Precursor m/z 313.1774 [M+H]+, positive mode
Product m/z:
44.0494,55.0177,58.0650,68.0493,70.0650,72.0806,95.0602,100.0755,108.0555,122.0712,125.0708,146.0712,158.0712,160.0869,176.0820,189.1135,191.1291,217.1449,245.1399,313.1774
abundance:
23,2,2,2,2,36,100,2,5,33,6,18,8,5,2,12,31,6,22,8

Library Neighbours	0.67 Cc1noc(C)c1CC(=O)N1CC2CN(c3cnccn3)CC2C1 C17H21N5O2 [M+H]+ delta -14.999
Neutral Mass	312.1699
Formula	C16H20N6O
Groups	amide; pyrrolidine; pyrazole; pyrimidine
Smiles	CC(C(=O)N1CC2CN(c3ncccn3)CC2C1)n1cccn1
Instrument	Orbitrap ID-X
Collision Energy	NCE 45
